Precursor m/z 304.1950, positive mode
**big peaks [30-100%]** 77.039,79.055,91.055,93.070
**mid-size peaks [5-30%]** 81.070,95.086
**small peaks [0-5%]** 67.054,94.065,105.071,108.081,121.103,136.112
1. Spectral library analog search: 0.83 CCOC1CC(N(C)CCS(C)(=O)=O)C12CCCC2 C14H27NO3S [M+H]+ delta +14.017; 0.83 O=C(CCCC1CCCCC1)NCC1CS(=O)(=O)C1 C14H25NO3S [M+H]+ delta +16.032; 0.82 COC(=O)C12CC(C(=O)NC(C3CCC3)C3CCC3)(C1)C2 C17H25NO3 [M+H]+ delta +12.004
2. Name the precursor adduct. [M+H]+
3. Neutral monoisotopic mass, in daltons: 303.1868
4. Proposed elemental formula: C15H29NO3S
5. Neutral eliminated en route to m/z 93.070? C8H21NO3S
6. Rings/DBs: 2
7. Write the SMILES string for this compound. C1(N(C)CCS(C)(=O)=O)CC(OCC)C12CCCCC2
8. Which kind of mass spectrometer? Bruker timsTOF Pro 2
9. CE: 60 eV
10. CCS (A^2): 170.3
